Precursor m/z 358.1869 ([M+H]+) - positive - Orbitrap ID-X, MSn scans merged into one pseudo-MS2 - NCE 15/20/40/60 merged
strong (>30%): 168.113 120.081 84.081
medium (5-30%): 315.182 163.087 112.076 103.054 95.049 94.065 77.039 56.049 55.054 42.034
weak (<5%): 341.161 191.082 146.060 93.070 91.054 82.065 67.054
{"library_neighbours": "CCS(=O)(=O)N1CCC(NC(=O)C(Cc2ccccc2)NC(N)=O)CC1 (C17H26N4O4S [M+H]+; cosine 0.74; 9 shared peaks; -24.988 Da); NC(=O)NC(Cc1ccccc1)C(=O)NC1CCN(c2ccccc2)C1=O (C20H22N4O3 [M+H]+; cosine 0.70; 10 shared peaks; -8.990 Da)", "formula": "C18H23N5O3", "fragments": "315.182 C17H23N4O2+, 168.113 C8H14N3O+, 163.087 C9H11N2O+, 120.081 C8H10N+, 103.054 C8H7+, 84.081 C5H10N+, 56.049 C3H6N+, 55.054 C4H7+", "neutral_losses": "CHNO (isocyanic acid) to 315.182", "smiles": "Cc1noc(C2CCN(C(=O)C(Cc3ccccc3)NC(N)=O)CC2)n1"}
